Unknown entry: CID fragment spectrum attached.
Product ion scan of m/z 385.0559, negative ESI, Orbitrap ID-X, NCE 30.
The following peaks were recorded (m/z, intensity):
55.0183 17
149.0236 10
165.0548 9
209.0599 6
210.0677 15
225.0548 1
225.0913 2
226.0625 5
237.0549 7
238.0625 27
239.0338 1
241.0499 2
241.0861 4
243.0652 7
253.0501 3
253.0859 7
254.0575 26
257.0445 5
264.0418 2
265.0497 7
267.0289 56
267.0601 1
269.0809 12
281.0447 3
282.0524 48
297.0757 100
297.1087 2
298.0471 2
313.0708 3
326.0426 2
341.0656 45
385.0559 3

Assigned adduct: [M-H]-. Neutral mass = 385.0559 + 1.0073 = 386.0632 Da.
How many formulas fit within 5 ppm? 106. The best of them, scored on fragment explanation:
C13H21ClFN2O4PS -0.1 ppm, 99%
C19H14O9 -1.6 ppm, 99%
C15H10F4N4O4 -1.7 ppm, 92%
C9H18ClF3N4O5S -1.8 ppm, 94%
Fragment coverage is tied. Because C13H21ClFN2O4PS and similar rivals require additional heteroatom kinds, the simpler C19H14O9 is chosen (-1.6 ppm; RDBE 13).
Identify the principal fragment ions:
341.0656 C18H13O7-, loss of carbon dioxide (CO2)
297.0757 C17H13O5-, loss of C2O4
282.0524 C16H10O5-, loss of C3H3O4
269.0809 C16H13O4-, loss of C3O5
267.0289 C15H7O5-, loss of C4H6O4
254.0575 C15H10O4-, loss of C4H3O5
238.0625 C15H10O3-, loss of C4H3O6
165.0548 C9H9O3-, loss of C10H4O6
149.0236 C8H5O3-, loss of C11H8O6
Suggested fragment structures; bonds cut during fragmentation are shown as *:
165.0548 *Oc1c(*)c(C)cc(OC)c1C=O
Pretty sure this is Stictic acid, C19H14O9, SMILES COc1cc(C)c2c(c1C=O)Oc1c(c(C)c(O)c3c1C(O)OC3=O)OC2=O.
Name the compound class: Organic oxygen compounds / Organooxygen compounds
